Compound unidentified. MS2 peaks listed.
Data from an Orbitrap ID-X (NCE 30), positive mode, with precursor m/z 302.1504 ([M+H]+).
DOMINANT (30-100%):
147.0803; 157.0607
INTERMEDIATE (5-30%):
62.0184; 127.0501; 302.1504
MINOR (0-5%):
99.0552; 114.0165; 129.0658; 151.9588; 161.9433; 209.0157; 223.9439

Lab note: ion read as [M+H]+, so M = 302.1504 - 1.0073 = 301.1431 Da.
For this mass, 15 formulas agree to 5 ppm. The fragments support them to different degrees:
C16H19N3O3 +1.6 ppm, 85%
C13H20FN3O4 -2.2 ppm, 85%
C13H26ClF2NS -3.8 ppm, 63%
C14H24NO4P -3.9 ppm, 55%
C11H20ClN7O +4.4 ppm, 57%
Result: C16H19N3O3 (+1.6 ppm, RDBE 9). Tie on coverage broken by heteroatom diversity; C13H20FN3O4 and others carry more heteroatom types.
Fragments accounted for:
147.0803 C10H11O+, loss of C6H9N3O2
127.0501 C5H7N2O2+, loss of C11H13NO
Substructure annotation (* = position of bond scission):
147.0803 *C(=O)c1ccc(CCC)cc1
Compound: CCCc1ccc(C(=O)N2CC(N3C(=O)CNC3=O)C2)cc1; Formula: C16H19N3O3
